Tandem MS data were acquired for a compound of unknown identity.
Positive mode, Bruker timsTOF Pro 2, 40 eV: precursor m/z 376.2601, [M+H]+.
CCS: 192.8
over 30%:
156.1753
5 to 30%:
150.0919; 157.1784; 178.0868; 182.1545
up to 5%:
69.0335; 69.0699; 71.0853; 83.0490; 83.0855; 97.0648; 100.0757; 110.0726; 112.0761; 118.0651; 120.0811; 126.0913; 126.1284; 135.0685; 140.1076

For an [M+H]+ ion, the uncharged species has mass 376.2601 - 1.0073 = 375.2528 Da.
Searched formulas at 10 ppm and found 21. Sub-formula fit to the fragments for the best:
C21H33N3O3 +1.7 ppm, 89%
C14H30FN9O2 +5.8 ppm, 85%
C16H31F2N7O -8.0 ppm, 85%
The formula C21H33N3O3 best accounts for the observed fragments, at +1.7 ppm and RDBE 7.
Breaking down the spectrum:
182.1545 C11H20NO+, loss of C10H14N2O2
178.0868 C10H12NO2+, loss of C11H22N2O
156.1753 C10H22N+, loss of C11H12N2O3
150.0919 C9H12NO+, loss of C12H22N2O2
112.0761 C6H10NO+, loss of C15H24N2O2
83.0855 C6H11+, loss of C15H23N3O3
83.0490 C5H7O+, loss of C16H27N3O2
Portions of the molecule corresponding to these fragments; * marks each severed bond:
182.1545 *C(=O)N1CCC(C)(C)CC(C)(C)C1
178.0868 *Cc1cccc(NC(=O)COC)c1
156.1753 *N1CCC(C)(C)CC(C)(C)C1
150.0919 *CC(=O)Nc1cccc(C*)c1
Hence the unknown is C1N(C(=O)NCc2cccc(NC(=O)COC)c2)CCC(C)(C)CC1(C)C, corresponding to C21H33N3O3.
